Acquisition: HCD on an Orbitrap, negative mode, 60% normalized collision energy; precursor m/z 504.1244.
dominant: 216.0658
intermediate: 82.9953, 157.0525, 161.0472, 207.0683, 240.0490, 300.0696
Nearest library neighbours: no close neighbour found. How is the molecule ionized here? [M+Cl]-. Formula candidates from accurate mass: C13H27F4N7O3S2 (-0.6 ppm), C25H27NO6S (-1.9 ppm), C29H19N5O2 (+2.4 ppm), C17H29ClFN5O5S (-2.6 ppm), C13H33ClN5O7PS (+4.9 ppm); 136 CHNOPSFCl formulas within 5 ppm. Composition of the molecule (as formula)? C25H27NO6S. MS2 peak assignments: 300.0696 C16H14NO3S-, 240.0490 C14H10NOS-, 216.0658 C12H10NO3-. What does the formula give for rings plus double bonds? 13. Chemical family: Quinolines and derivatives / Phenylquinolines. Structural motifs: ester, ketone, methoxy, benzene ring, thiophene. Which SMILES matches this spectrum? COC(=O)C1=C(C)NC2=C(C(=O)CC(c3cccs3)C2)C1c1ccc(OC)c(OC)c1OC.
